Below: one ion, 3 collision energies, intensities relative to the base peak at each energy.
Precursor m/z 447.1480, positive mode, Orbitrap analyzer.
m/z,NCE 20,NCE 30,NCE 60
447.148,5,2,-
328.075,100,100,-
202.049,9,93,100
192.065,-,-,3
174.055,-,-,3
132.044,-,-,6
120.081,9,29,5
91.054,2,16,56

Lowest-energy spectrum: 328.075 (C16H14N3O3S+) on top. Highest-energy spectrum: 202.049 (C11H8NO3+) on top.
Q: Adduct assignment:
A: [M+H]+
Q: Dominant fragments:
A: 328.075 C16H14N3O3S+, 202.049 C11H8NO3+, 120.081 C8H10N+, 91.054 C7H7+
Q: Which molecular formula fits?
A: C24H22N4O3S
Q: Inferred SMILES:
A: O=C(Nc1nc2c(s1)CN(Cc1ccccc1)CC2)c1cccc(N2C(=O)CCC2=O)c1
